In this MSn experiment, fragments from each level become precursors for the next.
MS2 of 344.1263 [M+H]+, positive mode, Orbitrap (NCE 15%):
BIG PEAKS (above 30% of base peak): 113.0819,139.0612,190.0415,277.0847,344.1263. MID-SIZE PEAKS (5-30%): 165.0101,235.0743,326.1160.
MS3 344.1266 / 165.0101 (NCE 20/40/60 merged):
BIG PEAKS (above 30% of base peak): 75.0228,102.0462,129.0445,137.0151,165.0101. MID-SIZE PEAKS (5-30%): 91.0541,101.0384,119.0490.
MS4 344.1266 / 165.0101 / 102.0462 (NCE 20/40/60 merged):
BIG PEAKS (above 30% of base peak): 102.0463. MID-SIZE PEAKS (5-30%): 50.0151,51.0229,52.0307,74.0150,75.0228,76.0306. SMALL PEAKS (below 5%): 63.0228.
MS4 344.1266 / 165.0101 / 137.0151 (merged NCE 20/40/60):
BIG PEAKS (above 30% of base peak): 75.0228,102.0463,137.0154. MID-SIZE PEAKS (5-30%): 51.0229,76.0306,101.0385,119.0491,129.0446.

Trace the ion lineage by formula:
C17H19ClN5O+, minus C8H13N5 gives C9H6ClO+, minus CClO gives C8H6+
C17H19ClN5O+, minus C8H13N5 gives C9H6ClO+, minus CO gives C8H6Cl+
formula: C17H18ClN5O
smiles: Cn1cnc(CNC(=O)CC(c2ccc(Cl)cc2)n2cccc2)n1
name: 3-(4-chlorophenyl)-N-[(1-methyl-1H-1,2,4-triazol-3-yl)methyl]-3-(1H-pyrrol-1-yl)propanamide
